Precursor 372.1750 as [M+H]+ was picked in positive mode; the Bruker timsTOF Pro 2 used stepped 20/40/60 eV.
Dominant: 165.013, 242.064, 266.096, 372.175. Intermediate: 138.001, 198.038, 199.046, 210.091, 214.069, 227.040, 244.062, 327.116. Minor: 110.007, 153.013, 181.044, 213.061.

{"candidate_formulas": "C20H25N3O2S (+2.6 ppm), C16H31ClFNO3S (-5.4 ppm), C14H28Cl2FN5O (+6.0 ppm), C14H25ClF3N5O (-6.1 ppm), C15H30ClNO7 (-9.0 ppm); 69 CHNOPSFCl formulas within 10 ppm", "formula": "C20H25N3O2S", "smiles": "CCNC(=O)CN(CC)C(=O)c1cccnc1Sc1ccc(C)cc1C", "name": "2-(1-{2-[(2,4-dimethylphenyl)sulfanyl]pyridin-3-yl}-N-ethylformamido)-N-ethylacetamide"}
